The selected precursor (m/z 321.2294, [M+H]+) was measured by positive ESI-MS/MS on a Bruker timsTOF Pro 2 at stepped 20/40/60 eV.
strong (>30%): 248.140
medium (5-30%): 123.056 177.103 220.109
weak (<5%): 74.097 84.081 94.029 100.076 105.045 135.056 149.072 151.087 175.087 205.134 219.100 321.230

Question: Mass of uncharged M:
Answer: 320.2212
Question: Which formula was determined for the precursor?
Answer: C17H29N4O2+
Question: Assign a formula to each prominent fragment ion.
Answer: 248.140 C13H18N3O2+; 220.109 C11H14N3O2+; 177.103 C10H13N2O+; 151.087 C8H11N2O+; 123.056 C6H7N2O+
Question: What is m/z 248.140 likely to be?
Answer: C13H18N3O2+
Question: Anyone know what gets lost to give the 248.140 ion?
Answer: C4H11N
Question: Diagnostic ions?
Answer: 84.081 = tetrahydropyridinium (piperidine type)
Question: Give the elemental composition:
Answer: C17H28N4O2
Question: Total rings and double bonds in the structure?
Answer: 6
Question: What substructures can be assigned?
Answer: urea, pyridine, piperidine
Question: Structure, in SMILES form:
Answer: CCOc1cccc(N2CCC(NC(=O)N(C)C(C)C)CC2)n1
